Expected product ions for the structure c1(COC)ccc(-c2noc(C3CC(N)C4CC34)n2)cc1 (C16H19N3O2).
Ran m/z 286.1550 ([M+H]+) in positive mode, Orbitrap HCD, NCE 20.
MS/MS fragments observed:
strong (>30%): 79.0541 [C6H7+] 124.0756 131.0603 [C8H7N2+] 163.0865 [C9H11N2O+] 189.0658 [C10H9N2O2+] 209.1073 [C14H13N2+] 237.1022 [C15H13N2O+] 269.1285 [C16H17N2O2+] 286.1550 [C16H20N3O2+]
medium (5-30%): 45.0335 [C2H5O+] 81.0698 [C6H9+] 82.0650 [C5H8N+]
